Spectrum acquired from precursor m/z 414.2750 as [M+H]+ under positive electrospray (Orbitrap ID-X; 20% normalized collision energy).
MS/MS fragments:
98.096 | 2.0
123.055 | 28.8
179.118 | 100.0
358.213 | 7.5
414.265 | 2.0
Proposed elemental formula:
C24H35N3O3
Give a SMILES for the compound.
CCOc1ccc(C2(CNC(=O)c3c(C)nn(C(C)(C)C)c3C)CCOCC2)cc1
